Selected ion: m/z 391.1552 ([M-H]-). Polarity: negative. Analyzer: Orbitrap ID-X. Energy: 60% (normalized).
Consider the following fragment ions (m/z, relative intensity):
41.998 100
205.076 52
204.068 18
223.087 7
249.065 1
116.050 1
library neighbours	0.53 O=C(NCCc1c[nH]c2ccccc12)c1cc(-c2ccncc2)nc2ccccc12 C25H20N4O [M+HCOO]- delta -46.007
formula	C25H20N4O
class	Organoheterocyclic compounds > Quinolines and derivatives > Quinoline carboxamides
smiles	O=C(NCCc1c[nH]c2ccccc12)c1cc(-c2cccnc2)nc2ccccc12
